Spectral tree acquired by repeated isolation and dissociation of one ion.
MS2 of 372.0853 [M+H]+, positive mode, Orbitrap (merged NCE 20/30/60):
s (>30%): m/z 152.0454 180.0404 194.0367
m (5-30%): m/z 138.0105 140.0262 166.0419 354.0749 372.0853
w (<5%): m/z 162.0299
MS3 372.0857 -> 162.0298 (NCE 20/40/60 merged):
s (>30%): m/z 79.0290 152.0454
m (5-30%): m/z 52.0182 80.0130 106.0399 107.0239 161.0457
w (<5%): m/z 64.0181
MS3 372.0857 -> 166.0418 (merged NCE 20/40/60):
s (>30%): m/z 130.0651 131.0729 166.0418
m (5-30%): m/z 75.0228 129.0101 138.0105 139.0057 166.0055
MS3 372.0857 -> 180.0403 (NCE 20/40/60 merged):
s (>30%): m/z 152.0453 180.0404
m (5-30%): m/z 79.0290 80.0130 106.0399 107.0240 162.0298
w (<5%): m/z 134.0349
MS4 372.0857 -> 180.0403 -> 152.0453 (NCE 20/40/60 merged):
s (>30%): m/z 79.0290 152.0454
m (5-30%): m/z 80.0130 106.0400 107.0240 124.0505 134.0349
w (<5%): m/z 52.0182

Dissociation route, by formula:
C17H15ClN5O3+ -(C10H11ClN2O)-> C7H4N3O2+
C17H15ClN5O3+ -(C8H6N4O3)-> C9H9ClN+
Formula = C17H14ClN5O3
Smiles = O=C(NC1CCN(c2cccc(Cl)c2)C1=O)c1ccc2[nH]c(=O)[nH]c2n1
Name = N-[1-(3-chlorophenyl)-2-oxopyrrolidin-3-yl]-2-oxo-1H,2H,3H-imidazo[4,5-b]pyridine-5-carboxamide
